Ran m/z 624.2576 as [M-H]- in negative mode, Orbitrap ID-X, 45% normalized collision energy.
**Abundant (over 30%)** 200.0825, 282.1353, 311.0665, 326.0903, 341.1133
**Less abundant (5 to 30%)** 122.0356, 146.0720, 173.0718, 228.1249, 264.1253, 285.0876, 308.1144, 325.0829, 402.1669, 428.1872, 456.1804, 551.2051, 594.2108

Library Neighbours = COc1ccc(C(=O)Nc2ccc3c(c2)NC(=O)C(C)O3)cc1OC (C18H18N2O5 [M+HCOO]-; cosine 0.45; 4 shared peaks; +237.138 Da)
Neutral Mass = 625.2649
Formula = C33H35N7O6
Precursor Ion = C33H34N7O6-
Fragments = 594.2108 C31H28N7O6-, 551.2051 C30H27N6O5-, 341.1133 C18H17N2O5-, 325.0829 C17H13N2O5-, 264.1253 C15H14N5-, 228.1249 C12H14N5-, 173.0718 C10H9N2O-
Rdbe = 20
Groups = amide; methoxy; aniline nitrogen; benzene ring; pyrimidine
Smiles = C=CC(=O)Nc1cc(Nc2ncc(C(=O)Nc3cc(NC(=O)c4cc(OC)c(OC)c(OC)c4)ccc3C)c(NC)n2)ccc1C
Name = CHMFL-BMX-078
